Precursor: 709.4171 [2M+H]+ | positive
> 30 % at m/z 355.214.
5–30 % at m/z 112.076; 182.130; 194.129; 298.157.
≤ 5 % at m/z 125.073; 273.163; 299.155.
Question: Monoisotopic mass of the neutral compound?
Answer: 354.2056
Question: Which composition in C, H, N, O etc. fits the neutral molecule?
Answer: C20H26N4O2
Question: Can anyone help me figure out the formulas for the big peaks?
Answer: 355.214 C20H27N4O2+; 298.157 C17H20N3O2+; 194.129 C10H16N3O+; 182.130 C9H16N3O+; 112.076 C6H10NO+
Question: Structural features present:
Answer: amide, tertiary amine, benzene ring, morpholine, imidazole
Question: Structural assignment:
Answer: c1ccc(C2(C(=O)NCC3OCCN(C)C3c3cncn3C)CC2)cc1
Question: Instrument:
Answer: Bruker timsTOF Pro 2
Question: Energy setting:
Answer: 20/40/60 eV combined
Question: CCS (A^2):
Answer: 275.5
